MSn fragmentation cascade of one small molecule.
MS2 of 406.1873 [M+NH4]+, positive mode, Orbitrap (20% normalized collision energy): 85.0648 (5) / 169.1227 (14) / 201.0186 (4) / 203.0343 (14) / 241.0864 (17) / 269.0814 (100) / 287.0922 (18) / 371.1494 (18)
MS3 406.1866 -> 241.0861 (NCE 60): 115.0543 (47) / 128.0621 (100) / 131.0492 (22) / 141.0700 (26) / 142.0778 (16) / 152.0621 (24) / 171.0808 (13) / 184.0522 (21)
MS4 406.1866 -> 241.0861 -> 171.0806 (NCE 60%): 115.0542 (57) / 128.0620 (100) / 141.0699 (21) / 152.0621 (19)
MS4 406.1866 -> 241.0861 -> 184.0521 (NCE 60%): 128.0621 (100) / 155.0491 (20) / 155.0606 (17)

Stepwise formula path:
C21H28NO7+ -(C6H15NO4)-> C15H13O3+ -(C3H5O)-> C12H8O2+
formula	C21H24O7
class	Phenylpropanoids and polyketides > Coumarins and derivatives > Furanocoumarins
name	Heraclenol 2'-O-isovalerate
smiles	O=c1ccc2cc3ccoc3c(OCC(OC(=O)CC(C)C)C(C)(C)O)c2o1
